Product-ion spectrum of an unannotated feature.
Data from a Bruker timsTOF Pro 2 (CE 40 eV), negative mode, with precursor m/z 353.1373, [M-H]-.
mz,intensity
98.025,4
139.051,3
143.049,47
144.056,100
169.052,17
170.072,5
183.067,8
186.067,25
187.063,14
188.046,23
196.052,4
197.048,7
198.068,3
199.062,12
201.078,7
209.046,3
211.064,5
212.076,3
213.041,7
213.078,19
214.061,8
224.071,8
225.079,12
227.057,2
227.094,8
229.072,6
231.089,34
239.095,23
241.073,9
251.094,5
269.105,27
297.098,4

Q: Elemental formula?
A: C17H18N6O3
Q: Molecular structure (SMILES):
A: Cc1noc(C2C(C)OCCN2C(=O)c2cccc(-c3ncn[nH]3)c2)n1
